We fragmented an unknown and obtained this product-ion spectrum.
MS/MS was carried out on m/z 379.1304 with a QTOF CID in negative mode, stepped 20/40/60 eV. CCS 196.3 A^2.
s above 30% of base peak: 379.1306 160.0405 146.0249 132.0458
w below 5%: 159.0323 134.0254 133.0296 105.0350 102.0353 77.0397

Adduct [M-H]- -> M = 379.1304 + 1.0073 = 380.1377 Da
Formula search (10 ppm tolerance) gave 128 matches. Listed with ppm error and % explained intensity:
C14H20N8O3S -0.6 ppm, 100%
C21H20N2O5 +1.2 ppm, 100%
C18H21FN2O6 -1.8 ppm, 100%
C11H18F2N8O5 +2.2 ppm, 100%
Fragment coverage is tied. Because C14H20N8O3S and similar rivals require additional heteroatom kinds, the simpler C21H20N2O5 is chosen (+1.2 ppm; RDBE 13).
Assigned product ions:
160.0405 C9H6NO2-, loss of C12H13NO3
159.0323 C9H5NO2-, loss of C12H14NO3
146.0249 C8H4NO2-, loss of C13H15NO3
132.0458 C8H6NO-, loss of C13H13NO4
102.0353 C7H4N-, loss of C14H15NO5
Q: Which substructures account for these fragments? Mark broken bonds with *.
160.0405 *CN1C(=O)c2ccccc2C1=O
159.0323 *CN1C(=O)c2ccccc2C1=O
146.0249 *N1C(=O)c2ccccc2C1=O
132.0458 *CC(=O)Nc1cccc(*)c1
Identified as O=C(CN1C(=O)c2ccccc2C1=O)Nc1cccc(OCC2CCCO2)c1 (molecular formula C21H20N2O5).
